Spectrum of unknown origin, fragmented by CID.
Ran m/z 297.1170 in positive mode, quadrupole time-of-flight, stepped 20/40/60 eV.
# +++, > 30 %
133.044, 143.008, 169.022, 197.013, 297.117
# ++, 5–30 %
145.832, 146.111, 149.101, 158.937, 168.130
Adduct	[M+H]+
Formula	C15H18ClFN2O
Smiles	NCC1CCCN1C(=O)C1CC1c1c(F)cccc1Cl
